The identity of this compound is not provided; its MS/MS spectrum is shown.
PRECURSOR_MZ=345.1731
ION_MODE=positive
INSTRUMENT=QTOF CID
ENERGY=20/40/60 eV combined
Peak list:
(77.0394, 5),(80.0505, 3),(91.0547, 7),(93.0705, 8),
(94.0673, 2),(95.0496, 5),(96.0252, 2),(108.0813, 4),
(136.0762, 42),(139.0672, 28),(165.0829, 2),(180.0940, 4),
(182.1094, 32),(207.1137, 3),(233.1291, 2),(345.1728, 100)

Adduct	[M+H]+
Formula	C18H21FN4O2
Smiles	O=C1NC2(C(=O)N3CCN(c4ccc(F)cn4)CC3)CC3CC1C2C3
